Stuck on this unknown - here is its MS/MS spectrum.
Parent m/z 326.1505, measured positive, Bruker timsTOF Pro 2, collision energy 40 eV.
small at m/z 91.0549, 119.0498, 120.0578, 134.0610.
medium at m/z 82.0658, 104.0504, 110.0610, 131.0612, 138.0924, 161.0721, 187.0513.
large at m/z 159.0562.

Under [M+H]+, neutral M equals 326.1505 - 1.0073 = 325.1432 Da.
Note: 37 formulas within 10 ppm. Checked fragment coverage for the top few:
C11H19N9OS -0.3 ppm, 100%
C18H19N3O3 +1.8 ppm, 100%
C13H20ClN7O +4.4 ppm, 100%
Rather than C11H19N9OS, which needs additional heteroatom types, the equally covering C18H19N3O3 is selected (+1.8 ppm, RDBE 11).
Candidate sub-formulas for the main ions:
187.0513 C10H7N2O2+, loss of C8H13NO
159.0562 C9H7N2O+, loss of C9H13NO2
138.0924 C8H12NO+, loss of C10H8N2O2
131.0612 C8H7N2+, loss of C10H13NO3
110.0610 C6H8NO+, loss of C12H12N2O2
Substructures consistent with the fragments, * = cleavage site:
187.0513 *c1nc(-c2ccc3c(c2)CCO3)no1
138.0924 *Cc1c(CC)noc1CC
Our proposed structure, c1(-c2ccc3c(c2)CCO3)noc(Cc2c(CC)noc2CC)n1, matches the formula C18H19N3O3.
